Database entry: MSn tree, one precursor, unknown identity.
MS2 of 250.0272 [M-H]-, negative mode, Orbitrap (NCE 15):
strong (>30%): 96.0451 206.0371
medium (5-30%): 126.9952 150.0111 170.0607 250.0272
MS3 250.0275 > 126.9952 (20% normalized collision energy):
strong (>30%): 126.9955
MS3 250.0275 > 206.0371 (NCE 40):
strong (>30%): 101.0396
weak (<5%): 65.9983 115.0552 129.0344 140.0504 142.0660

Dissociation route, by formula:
C12H9ClNO3- -(CO2)-> C11H9ClNO-
Question: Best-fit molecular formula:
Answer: C12H10ClNO3
Question: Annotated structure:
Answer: CCc1onc(-c2ccccc2Cl)c1C(=O)O
